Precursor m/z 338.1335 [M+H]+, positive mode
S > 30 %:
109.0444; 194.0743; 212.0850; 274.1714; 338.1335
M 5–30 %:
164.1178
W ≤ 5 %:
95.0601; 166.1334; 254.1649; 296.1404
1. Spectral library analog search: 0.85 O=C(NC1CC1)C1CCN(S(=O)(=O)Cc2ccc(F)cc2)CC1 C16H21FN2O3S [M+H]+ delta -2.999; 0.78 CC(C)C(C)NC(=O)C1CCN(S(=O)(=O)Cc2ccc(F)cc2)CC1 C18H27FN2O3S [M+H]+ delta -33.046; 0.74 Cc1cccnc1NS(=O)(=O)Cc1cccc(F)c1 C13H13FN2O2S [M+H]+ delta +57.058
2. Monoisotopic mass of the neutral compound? 337.1260
3. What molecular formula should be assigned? C16H20FN3O2S
4. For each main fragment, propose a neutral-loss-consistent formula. 212.0850 C9H14N3OS+, 194.0743 C9H12N3S+, 166.1334 C9H16N3+, 164.1178 C9H14N3+, 109.0444 C7H6F+
5. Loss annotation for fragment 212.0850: C7H7FO
6. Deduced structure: Cn1ccc(C2CCCN(S(=O)(=O)Cc3ccccc3F)C2)n1
7. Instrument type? Orbitrap ID-X
8. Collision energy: NCE 20
